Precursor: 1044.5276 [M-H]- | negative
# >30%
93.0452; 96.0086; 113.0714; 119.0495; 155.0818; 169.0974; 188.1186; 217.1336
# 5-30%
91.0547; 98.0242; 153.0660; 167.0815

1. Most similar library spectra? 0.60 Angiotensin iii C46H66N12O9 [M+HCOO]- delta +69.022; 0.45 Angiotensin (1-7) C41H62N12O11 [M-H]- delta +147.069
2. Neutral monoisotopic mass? 1045.5345
3. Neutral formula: C50H71N13O12
4. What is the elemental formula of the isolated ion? C50H70N13O12-
5. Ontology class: Carboxylic acids and derivatives / Amino acids, peptides, and analogues
6. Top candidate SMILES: OC(=O)CC(N)C(=O)NC(CCCN=C(N)N)C(=O)NC(C(=O)NC(Cc1ccc(O)cc1)C(=O)NC(C(=O)NC(Cc1cnc[nH]1)C(=O)N1CCCC1C(=O)NC(Cc1ccccc1)C(=O)O)C(C)CC)C(C)C
7. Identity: Angiotensin ii
8. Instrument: Orbitrap ID-X
9. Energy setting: 60% (normalized)
